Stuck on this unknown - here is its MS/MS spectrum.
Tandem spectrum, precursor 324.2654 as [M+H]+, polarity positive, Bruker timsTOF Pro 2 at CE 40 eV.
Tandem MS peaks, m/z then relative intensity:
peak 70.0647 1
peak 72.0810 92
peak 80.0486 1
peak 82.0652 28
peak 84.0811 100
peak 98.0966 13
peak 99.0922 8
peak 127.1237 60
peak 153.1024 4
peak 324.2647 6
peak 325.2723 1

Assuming [M+H]+, subtracting the adduct gives 324.2654 - 1.0073 = 323.2581 Da for the neutral.
7 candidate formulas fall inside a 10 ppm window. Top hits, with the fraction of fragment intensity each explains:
C11H33N9S +0.5 ppm, 89%
C18H33N3O2 +2.6 ppm, 100%
C13H31F2N7 -8.6 ppm, 89%
Fragments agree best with C18H33N3O2, which has 4 rings plus double bonds and a +2.6 ppm error.
Which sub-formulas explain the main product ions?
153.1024 C8H13N2O+, loss of C10H21NO
127.1237 C7H15N2+, loss of C11H19NO2
99.0922 C5H11N2+, loss of C13H23NO2
98.0966 C6H12N+, loss of C12H22N2O2
84.0811 C5H10N+, loss of C13H24N2O2; tetrahydropyridinium (piperidine type)
82.0652 C5H8N+, loss of C13H26N2O2
72.0810 C4H10N+, loss of C14H24N2O2
Top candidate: N-{2-[3-(tert-butoxy)cyclobutyl]ethyl}-1,4-diazabicyclo[3.2.2]nonane-4-carboxamide, C18H33N3O2, SMILES CC(C)(C)OC1CC(CCNC(=O)N2CCN3CCC2CC3)C1
